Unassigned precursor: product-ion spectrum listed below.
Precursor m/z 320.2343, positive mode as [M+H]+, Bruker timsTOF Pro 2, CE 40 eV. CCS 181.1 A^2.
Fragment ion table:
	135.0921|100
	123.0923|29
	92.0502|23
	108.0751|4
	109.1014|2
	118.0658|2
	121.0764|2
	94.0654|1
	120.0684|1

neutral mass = 319.2260
precursor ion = C18H30N3O2+
fragments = 135.0921 C8H11N2+; 123.0923 C7H11N2+; 92.0502 C6H6N+
formula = C18H29N3O2
rdbe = 6
groups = amide, aniline nitrogen, pyridine
smiles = CC(C)C1CC(CC(=O)NCc2cccnc2N(C)C)CCO1
